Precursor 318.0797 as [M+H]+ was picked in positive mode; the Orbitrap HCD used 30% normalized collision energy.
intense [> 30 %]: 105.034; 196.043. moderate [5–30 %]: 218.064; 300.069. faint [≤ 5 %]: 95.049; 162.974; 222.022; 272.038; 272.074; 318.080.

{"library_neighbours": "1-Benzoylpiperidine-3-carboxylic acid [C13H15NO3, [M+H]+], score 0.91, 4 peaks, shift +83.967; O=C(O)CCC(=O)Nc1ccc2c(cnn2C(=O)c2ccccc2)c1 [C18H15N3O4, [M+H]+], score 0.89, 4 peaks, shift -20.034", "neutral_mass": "317.0722", "formula": "C16H15NO4S", "precursor_ion": "C16H16NO4S+", "diagnostic_ions": "105.034 = benzoyl", "groups": "carboxylic acid, lactam, ketone, thioether, benzene ring", "smiles": "C12=C(C(=O)c3ccccc3)CC(CC(=O)O)C(=O)N1CCS2", "name": "(8-benzoyl-5-oxo-2,3,6,7-tetrahydro-5H-[1,3]thiazolo[3,2-a]pyridin-6-yl)acetic acid"}
